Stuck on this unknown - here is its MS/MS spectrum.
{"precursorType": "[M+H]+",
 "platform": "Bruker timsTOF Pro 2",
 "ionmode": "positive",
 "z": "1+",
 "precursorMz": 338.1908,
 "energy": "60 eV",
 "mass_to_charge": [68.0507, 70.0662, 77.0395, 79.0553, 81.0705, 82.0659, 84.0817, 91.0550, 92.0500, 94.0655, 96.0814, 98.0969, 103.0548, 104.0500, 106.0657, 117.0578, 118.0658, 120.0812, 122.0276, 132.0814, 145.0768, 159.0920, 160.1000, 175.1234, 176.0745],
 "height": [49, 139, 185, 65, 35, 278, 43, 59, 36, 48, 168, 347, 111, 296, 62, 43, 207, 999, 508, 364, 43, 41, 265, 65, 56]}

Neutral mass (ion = [M+H]+): 338.1908 - 1.0073 = 337.1835 Da.
A 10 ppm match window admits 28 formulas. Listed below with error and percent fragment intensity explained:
C15H21F2N7 +2.6 ppm, 100%
C17H27N3O2S +3.3 ppm, 100%
C14H23N7O3 -8.0 ppm, 87%
C18H28NO3P +8.4 ppm, 99%
C17H24FN3O3 +9.9 ppm, 100%
Coverage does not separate C17H27N3O2S from C15H21F2N7; the formula is C17H27N3O2S (+3.3 ppm, RDBE 6).
MS2 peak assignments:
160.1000 C10H12N2+, loss of C7H16NO2S
132.0814 C9H10N+, loss of C8H18N2O2S
122.0276 C3H8NO2S+, loss of C14H20N2
120.0812 C8H10N+, loss of C9H18N2O2S
104.0500 C7H6N+, loss of C10H22N2O2S
98.0969 C6H12N+, loss of C11H16N2O2S
82.0659 C5H8N+, loss of C12H20N2O2S
Final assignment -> 1-[(1-methanesulfonylpiperidin-3-yl)methyl]-4-phenylpiperazine, C17H27N3O2S, CS(=O)(=O)N1CCCC(CN2CCN(c3ccccc3)CC2)C1
Why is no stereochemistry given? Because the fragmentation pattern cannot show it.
